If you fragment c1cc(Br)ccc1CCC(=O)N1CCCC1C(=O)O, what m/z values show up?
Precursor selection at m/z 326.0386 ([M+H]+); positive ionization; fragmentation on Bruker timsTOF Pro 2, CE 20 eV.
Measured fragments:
dominant [> 30 %]: 326.0400 [C14H17BrNO3+],280.0340 [C13H15BrNO+],116.0717 [C5H10NO2+] | intermediate [5–30 %]: 182.9812 [C8H8Br+],70.0662 [C4H8N+] | minor [≤ 5 %]: 168.9650 [C7H6Br+]
